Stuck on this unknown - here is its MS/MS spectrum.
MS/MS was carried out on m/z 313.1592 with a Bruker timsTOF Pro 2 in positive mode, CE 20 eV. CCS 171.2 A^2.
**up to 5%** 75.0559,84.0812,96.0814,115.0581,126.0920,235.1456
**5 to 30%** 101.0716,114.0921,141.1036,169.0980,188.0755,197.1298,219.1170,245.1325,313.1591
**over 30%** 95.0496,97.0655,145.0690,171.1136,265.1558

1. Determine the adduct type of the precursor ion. [M+H]+
2. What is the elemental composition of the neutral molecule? C15H24N2O3S
3. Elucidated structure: CSC1(CNC(=O)N(C)C(C)c2ccco2)CCOCC1
4. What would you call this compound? 3-[1-(furan-2-yl)ethyl]-3-methyl-1-{[4-(methylsulfanyl)oxan-4-yl]methyl}urea
